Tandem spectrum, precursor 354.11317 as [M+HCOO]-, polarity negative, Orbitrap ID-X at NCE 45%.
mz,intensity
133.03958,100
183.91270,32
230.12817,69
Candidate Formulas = C12H13F2N7O (0.0 ppm), C14H19N3O3S (+0.8 ppm), C17H15F4N (+2.9 ppm), C12H24NO4PS (-4.5 ppm); 19 CHNOPSFCl formulas within 5 ppm
Formula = C14H19N3O3S
Smiles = S(C)(=O)(=O)N1CCC(CNc2nc3ccccc3o2)CC1
